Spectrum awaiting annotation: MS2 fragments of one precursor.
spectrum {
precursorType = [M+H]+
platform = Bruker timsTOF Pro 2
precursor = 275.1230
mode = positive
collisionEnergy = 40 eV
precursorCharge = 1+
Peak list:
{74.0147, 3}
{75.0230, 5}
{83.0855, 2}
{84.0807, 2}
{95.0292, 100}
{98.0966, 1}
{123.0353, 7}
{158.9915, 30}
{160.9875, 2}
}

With [M+H]+ as the ion type, we get M = 275.1230 - 1.0073 = 274.1157.
Filtering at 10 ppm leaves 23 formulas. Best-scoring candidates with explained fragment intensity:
C10H13F3N6 +1.3 ppm, 79%
C12H19FN2O2S +2.2 ppm, 99%
C15H18N2OS +6.3 ppm, 94%
The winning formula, C12H19FN2O2S, shows a +2.2 ppm deviation and RDBE 4.
Going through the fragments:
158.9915 C6H4FO2S+, loss of C6H16N2
95.0292 C6H4F+, loss of C6H16N2O2S
75.0230 C6H3+, loss of C6H17FN2O2S
Annotation: CCC(N)(CC)CNS(=O)(=O)c1ccc(F)cc1, C12H19FN2O2S
